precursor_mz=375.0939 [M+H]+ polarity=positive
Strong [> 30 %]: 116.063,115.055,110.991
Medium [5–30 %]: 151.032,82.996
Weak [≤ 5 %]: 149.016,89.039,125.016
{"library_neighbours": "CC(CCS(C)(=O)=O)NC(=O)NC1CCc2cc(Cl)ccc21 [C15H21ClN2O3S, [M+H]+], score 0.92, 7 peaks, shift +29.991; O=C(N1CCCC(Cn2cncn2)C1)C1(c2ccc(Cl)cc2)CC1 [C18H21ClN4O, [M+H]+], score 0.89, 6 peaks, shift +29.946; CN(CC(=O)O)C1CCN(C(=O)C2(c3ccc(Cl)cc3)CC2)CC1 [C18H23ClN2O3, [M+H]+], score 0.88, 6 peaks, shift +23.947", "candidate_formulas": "C15H20FN2O4PS (+0.2 ppm), C11H21Cl2FN6OS (+2.0 ppm), C19H19ClN2O2S (+2.8 ppm), C12H22Cl2FN4O2P (+6.6 ppm); 156 CHNOPSFCl formulas within 10 ppm", "formula": "C19H19ClN2O2S", "rdbe": "11", "smiles": "O=C(c1ccsc1)N1CCN(C(=O)C2(c3cccc(Cl)c3)CC2)CC1", "name": "1-[1-(3-chlorophenyl)cyclopropanecarbonyl]-4-(thiophene-3-carbonyl)piperazine", "instrument": "Bruker timsTOF Pro 2", "collision_energy": "60 eV", "ccs": "182.2"}
